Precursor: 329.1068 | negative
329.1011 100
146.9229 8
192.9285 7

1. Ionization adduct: [M-H]-
2. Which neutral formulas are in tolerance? C11H18F4N4OS (+1.0 ppm), C18H19ClN2O2 (+1.7 ppm), C10H23ClN4O4S (+3.7 ppm), C24H14N2 (-4.9 ppm); 31 CHNOPSFCl formulas within 5 ppm
3. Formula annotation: C18H19ClN2O2
4. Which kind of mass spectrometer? Orbitrap ID-X
5. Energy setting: NCE 20%
